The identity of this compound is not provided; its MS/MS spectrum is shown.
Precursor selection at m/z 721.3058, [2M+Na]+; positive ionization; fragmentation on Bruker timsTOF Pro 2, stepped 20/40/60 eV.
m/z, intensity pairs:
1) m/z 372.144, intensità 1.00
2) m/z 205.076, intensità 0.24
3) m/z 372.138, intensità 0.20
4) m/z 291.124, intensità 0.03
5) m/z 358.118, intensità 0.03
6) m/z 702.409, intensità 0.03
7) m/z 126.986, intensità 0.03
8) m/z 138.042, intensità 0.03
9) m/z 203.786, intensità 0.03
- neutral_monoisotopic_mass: 349.1572
- Write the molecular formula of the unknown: C16H23N5O2S
- Unsaturation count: 8
- Enter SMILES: COCCn1cc(NC(=O)NCCN2CCc3sccc3C2)cn1
